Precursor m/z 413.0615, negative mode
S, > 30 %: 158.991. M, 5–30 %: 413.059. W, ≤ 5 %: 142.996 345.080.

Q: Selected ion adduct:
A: [M-H]-
Q: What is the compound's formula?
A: C20H15FN2O5S
Q: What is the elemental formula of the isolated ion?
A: C20H14FN2O5S-
Q: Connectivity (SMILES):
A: COc1ccc(Nc2oc(-c3ccco3)nc2S(=O)(=O)c2ccc(F)cc2)cc1
Q: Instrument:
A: Orbitrap ID-X
Q: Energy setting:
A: NCE 20%
